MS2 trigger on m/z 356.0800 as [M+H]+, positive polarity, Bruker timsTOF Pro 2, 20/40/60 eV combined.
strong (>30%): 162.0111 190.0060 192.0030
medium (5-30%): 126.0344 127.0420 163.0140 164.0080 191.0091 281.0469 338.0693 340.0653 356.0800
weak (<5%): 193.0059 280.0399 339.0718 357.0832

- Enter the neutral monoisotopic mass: 355.0724
- Give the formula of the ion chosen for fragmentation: C18H15ClN3O3+
- Major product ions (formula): 338.0693 C18H13ClN3O2+, 281.0469 C16H10ClN2O+, 280.0399 C16H9ClN2O+, 190.0060 C10H5ClNO+, 162.0111 C9H5ClN+, 127.0420 C9H5N+, 126.0344 C9H4N+
- What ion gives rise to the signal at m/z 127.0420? C9H5N+
- Which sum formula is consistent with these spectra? C18H14ClN3O3
- Double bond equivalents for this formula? 13
- Identify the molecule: N-[4-(carbamoylmethoxy)phenyl]-6-chloroquinoline-8-carboxamide
- Suggested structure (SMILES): NC(=O)COc1ccc(NC(=O)c2cc(Cl)cc3cccnc23)cc1
